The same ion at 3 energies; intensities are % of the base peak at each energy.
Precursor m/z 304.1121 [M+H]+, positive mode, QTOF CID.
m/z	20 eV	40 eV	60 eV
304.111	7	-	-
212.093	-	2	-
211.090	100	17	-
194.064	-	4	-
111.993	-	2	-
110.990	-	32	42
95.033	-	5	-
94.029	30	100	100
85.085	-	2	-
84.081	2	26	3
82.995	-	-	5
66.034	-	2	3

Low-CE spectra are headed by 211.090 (C10H15N2OS+); high-CE spectra are headed by 94.029 (C5H4NO+).
- Fragmentation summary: 211.090 C10H15N2OS+, 110.990 C5H3OS+, 94.029 C5H4NO+, 84.081 C5H10N+
- Candidate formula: C15H17N3O2S
- Compound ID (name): N-[1-(1H-pyrrole-3-carbonyl)piperidin-4-yl]thiophene-3-carboxamide
- SMILES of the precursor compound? O=C(NC1CCN(C(=O)c2cc[nH]c2)CC1)c1ccsc1
